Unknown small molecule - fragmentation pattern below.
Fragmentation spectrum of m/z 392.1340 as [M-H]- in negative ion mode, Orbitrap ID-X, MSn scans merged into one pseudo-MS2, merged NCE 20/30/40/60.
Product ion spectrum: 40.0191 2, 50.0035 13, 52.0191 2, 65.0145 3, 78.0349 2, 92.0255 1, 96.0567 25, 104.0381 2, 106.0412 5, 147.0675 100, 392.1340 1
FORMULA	C18H18F3N5O2
GROUPS	urea, benzene ring, pyrazole, pyrimidine, trifluoromethyl
SMILES	Cc1cc2nccc(NC(=O)NCc3ccc(COCC(F)(F)F)cc3)n2n1
NAME	3-{2-methylpyrazolo[1,5-a]pyrimidin-7-yl}-1-({4-[(2,2,2-trifluoroethoxy)methyl]phenyl}methyl)urea
